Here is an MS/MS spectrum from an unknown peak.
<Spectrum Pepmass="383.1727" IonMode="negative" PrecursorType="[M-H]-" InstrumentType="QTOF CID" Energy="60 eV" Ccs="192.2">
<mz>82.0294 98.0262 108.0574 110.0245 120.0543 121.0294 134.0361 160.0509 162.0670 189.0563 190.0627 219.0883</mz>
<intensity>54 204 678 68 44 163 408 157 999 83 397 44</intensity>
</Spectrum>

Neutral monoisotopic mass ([M-H]-): 383.1727 + 1.0073 = 384.1800 Da
Filtering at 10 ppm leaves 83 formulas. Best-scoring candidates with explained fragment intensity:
C20H24N4O4 +0.6 ppm, 100%
C13H24N10O2S -1.2 ppm, 100%
C17H25FN4O5 -2.4 ppm, 100%
Tied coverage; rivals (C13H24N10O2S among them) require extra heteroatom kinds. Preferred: C20H24N4O4, +0.6 ppm, RDBE 11.
Working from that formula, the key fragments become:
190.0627 C9H8N3O2-, loss of C11H15NO2
189.0563 C11H9O3-, loss of C9H14N4O
162.0670 C8H8N3O-, loss of C12H15NO3
160.0509 C8H6N3O-, loss of C12H17NO3
134.0361 C6H4N3O-, loss of C14H19NO3
121.0294 C7H5O2-, loss of C13H18N4O2
110.0245 C5H4NO2-, loss of C15H19N3O2
108.0574 C5H6N3-, loss of C15H17NO4
98.0262 C4H4NO2-, loss of C16H19N3O2
Our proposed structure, COc1ccc(CCN2CC(C(=O)Nc3ccc(N)nc3)CC2=O)cc1OC, matches the formula C20H24N4O4.
